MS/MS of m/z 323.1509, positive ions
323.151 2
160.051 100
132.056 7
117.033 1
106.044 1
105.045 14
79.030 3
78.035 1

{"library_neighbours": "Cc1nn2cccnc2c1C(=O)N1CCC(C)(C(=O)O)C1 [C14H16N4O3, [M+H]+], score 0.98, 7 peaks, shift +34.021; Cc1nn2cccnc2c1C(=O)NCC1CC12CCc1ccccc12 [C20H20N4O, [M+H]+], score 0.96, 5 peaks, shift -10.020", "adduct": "[M+H]+", "formula": "C18H18N4O2", "fragments": "160.051 C8H6N3O+; 132.056 C7H6N3+", "smiles": "Cc1nn2cccnc2c1C(=O)N1CCOC(c2ccccc2)C1", "instrument": "Bruker timsTOF Pro 2", "collision_energy": "20/40/60 eV combined", "ccs": "174.9"}
